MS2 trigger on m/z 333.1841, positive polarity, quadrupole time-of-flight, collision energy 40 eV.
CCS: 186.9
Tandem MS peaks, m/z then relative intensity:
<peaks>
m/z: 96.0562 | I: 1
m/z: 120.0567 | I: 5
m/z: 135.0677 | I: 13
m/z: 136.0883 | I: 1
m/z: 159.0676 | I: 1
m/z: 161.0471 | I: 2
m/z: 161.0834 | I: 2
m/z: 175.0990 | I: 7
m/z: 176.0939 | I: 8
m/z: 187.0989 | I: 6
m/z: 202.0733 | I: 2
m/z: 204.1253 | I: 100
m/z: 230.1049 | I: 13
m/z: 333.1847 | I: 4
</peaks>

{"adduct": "[M+H]+", "neutral_mass": "332.1761", "fragments": "230.1049 C11H12N5O+", "formula": "C16H21FN6O", "groups": "aniline nitrogen, urea, pyrrolidine, imidazole", "smiles": "O=C(NC1CCC(F)C1)N1CCC(Nc2ccc3nccn3n2)C1", "name": "N-(3-fluorocyclopentyl)-3-({imidazo[1,2-b]pyridazin-6-yl}amino)pyrrolidine-1-carboxamide"}
